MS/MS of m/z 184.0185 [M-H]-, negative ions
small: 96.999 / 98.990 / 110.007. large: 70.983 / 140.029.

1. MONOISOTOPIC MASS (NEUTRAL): 185.0259
2. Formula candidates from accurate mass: C6H7N3O2S (-0.7 ppm), C5H9ClFNO3 (+1.5 ppm), C4H9FNO4P (+2.5 ppm)
3. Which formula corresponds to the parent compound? C6H7N3O2S
4. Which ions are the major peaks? 140.029 C5H6N3S-
5. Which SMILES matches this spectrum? O=C(O)C1CSc2cnnn2C1
6. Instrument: Orbitrap ID-X, MSn scans merged into one pseudo-MS2
7. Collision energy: merged NCE 15/20/40/60
